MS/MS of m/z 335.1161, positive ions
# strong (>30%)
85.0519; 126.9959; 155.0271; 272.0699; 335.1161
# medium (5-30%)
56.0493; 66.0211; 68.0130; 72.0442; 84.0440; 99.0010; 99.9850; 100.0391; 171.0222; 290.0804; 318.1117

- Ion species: [M+Na]+
- Formula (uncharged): C18H17FN2O2
- Interpreted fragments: 171.0222 C9H5FNaO+; 85.0519 C4H7NO+; 56.0493 C3H6N+
- Propose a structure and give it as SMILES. CC(=O)Nc1cccc(NC(=O)C2(c3ccc(F)cc3)CC2)c1
- Instrument: Orbitrap ID-X, MSn scans merged into one pseudo-MS2
- Which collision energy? stepped or merged NCE 20/40/45/60
